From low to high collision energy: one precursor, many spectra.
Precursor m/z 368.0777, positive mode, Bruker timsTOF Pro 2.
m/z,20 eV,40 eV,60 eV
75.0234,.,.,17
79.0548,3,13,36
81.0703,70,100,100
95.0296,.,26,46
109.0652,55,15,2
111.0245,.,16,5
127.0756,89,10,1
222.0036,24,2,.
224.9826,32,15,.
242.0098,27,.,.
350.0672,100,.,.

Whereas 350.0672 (C14H15F3NO4S+) is the most intense fragment under gentle conditions, 81.0703 (C6H9+) prevails under harsh ones.
Question: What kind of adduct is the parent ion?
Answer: [M+H]+
Question: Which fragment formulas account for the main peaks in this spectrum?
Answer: 350.0672 C14H15F3NO4S+, 242.0098 C7H7F3NO3S+, 224.9826 C7H4F3O3S+, 222.0036 C7H6F2NO3S+, 127.0756 C7H11O2+, 109.0652 C7H9O+, 81.0703 C6H9+, 75.0234 C6H3+
Question: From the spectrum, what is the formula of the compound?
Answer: C14H16F3NO5S
Question: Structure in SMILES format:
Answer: O=C(O)C1CCC(NS(=O)(=O)c2ccccc2OC(F)(F)F)CC1
